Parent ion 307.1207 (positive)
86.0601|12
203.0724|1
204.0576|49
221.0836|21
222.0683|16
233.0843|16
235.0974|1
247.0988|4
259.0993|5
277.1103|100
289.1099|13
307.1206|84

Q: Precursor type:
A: [M+H]+
Q: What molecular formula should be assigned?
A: C14H15FN4O3
Q: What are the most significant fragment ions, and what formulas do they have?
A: 289.1099 C14H14FN4O2+; 277.1103 C13H14FN4O2+; 259.0993 C13H12FN4O+; 247.0988 C12H12FN4O+; 233.0843 C11H10FN4O+; 221.0836 C10H10FN4O+; 204.0576 C10H7FN3O+; 86.0601 C4H8NO+
Q: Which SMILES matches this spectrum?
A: Cc1nc(C(=O)NCC2COCO2)nn1-c1ccc(F)cc1
Q: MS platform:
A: Bruker timsTOF Pro 2
Q: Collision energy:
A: 20 eV
Q: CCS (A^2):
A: 173.2
